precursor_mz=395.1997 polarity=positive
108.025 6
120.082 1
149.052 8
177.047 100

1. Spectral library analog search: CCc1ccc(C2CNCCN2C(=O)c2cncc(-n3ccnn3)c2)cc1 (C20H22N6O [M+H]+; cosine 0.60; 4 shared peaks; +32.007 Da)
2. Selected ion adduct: [M+H]+
3. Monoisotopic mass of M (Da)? 394.1917
4. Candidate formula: C21H23FN6O
5. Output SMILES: CCC1CN(c2ccccc2)CCN1C(=O)c1ccc(-n2nnnc2C)cc1F
6. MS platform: Bruker timsTOF Pro 2
7. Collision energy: 40 eV
8. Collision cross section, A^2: 204.5
